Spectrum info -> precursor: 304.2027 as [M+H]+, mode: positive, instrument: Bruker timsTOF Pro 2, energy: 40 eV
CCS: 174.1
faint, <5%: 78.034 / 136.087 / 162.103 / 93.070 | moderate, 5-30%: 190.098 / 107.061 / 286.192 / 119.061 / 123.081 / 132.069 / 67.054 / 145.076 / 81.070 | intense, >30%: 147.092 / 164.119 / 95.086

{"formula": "C17H25N3O2", "smiles": "O=C(CC1(O)CCCCC1)NC1CCN(c2ccccn2)C1"}
